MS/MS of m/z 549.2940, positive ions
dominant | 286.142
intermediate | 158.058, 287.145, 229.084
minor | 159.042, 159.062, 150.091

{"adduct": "[2M+Na]+", "formula": "C15H21NO3", "fragments": "286.142 C15H21NNaO3+; 159.042 C8H8NaO2+; 158.058 C8H9NNaO+", "smiles": "Cc1cccc(C(=O)NC(C)(C)C(C)(C)C(=O)O)c1", "instrument": "Bruker timsTOF Pro 2", "collision_energy": "40 eV", "ccs": "232.0"}
